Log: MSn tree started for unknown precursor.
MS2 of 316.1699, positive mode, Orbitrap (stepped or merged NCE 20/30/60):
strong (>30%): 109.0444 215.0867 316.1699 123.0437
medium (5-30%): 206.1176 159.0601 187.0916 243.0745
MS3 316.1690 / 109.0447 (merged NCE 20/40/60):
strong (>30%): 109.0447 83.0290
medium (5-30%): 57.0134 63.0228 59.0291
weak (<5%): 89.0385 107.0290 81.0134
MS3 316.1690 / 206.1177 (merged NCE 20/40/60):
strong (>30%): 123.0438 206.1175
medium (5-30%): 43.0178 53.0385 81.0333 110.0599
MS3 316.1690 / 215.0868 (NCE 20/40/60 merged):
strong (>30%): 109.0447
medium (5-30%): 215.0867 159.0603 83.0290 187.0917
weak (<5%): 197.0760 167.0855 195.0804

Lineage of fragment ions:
C19H23FNO2+, minus C12H17NO2 gives C7H6F+
C19H23FNO2+, minus C7H7F gives C12H16NO2+
C19H23FNO2+, minus C5H11NO gives C14H12FO+
{"adduct": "[M+H]+", "formula": "C19H22FNO2", "smiles": "Fc1ccccc1COc1cccc(CNCC2CCCO2)c1"}
